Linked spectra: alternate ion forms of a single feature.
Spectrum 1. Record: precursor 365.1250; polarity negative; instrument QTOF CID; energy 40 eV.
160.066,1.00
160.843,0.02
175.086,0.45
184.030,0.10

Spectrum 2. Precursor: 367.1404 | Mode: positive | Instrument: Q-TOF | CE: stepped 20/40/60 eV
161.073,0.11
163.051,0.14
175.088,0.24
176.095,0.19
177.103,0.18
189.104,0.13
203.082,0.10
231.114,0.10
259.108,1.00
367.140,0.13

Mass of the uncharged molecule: 366.1323 from 365.1250 as [M-H]-; 366.1331 from 367.1404 as [M+H]+.
Formula	C19H18N4O4
Fragments	from the [M-H]- precursor, 175.086 C10H11N2O-; 160.066 C9H8N2O-
Smiles	n1c(-c2ccco2)noc1CCC(=O)Nc1ccc2c(c1)CCC(=O)N2C
